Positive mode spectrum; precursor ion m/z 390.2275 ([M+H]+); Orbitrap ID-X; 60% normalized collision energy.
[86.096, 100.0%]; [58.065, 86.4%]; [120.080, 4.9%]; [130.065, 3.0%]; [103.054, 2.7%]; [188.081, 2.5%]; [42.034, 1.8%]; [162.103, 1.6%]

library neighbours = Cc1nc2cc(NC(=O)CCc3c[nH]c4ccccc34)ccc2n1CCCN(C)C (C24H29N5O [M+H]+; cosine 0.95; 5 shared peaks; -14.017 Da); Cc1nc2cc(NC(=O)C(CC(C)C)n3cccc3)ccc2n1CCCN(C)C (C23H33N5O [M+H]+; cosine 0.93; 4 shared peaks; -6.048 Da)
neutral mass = 389.2216
formula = C23H27N5O
fragments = 130.065 C9H8N+, 86.096 C5H12N+, 58.065 C3H8N+
rdbe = 13
smiles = Cc1nc2cc(NC(=O)Cc3c[nH]c4ccccc34)ccc2n1CCCN(C)C
